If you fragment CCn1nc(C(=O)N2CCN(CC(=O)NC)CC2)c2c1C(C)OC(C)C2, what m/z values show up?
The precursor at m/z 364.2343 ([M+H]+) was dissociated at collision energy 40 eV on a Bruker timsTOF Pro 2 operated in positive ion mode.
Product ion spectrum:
207.114 100 C11H15N2O2+
163.087 30 C9H11N2O+
135.056 8 C7H7N2O+
250.155 7 C13H20N3O2+
207.077 3
206.129 3 C11H16N3O+
305.198 2 C16H25N4O2+
